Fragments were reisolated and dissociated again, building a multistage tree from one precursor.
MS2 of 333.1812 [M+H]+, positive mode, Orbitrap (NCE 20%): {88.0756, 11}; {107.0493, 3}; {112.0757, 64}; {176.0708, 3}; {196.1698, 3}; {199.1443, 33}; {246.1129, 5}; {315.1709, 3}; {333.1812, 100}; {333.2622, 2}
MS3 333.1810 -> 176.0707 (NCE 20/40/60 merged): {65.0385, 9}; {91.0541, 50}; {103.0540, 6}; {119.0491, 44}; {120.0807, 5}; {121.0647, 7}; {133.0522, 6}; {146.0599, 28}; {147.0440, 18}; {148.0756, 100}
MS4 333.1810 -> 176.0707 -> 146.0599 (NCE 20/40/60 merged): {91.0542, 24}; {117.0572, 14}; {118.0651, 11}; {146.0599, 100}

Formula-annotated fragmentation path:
C18H25N2O4+ -(C8H15NO2)-> C10H10NO2+ -(CH2O)-> C9H8NO+
Formula: C18H24N2O4
State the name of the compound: 2-(3-hydroxyphenyl)-1-[4-(morpholine-4-carbonyl)piperidin-1-yl]ethan-1-one
Structure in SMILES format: O=C(Cc1cccc(O)c1)N1CCC(C(=O)N2CCOCC2)CC1
